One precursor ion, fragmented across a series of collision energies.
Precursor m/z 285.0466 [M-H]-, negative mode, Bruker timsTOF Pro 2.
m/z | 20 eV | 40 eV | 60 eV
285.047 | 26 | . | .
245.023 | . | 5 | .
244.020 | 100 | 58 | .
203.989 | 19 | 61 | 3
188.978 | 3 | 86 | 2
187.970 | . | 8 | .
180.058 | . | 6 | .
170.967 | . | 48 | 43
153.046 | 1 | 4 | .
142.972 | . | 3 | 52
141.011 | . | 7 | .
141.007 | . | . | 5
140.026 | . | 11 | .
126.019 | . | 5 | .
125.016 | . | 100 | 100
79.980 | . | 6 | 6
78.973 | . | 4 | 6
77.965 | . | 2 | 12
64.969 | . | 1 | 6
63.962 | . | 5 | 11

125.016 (C7H6Cl-) becomes the base peak at high energy, while 244.020 (C10H11ClNO2S-) holds that role at low energy.
- Annotate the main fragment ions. 244.020 C10H11ClNO2S-; 203.989 C7H7ClNO2S-; 188.978 C7H6ClO2S-; 170.967 C7H4ClOS-; 142.972 C6H4ClS-; 125.016 C7H6Cl-; 77.965 NO2S-; 63.962 O2S-
- Formula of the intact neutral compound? C12H15ClN2O2S
- Identify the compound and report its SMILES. CCC(CC#N)NS(=O)(=O)c1ccc(Cl)cc1C
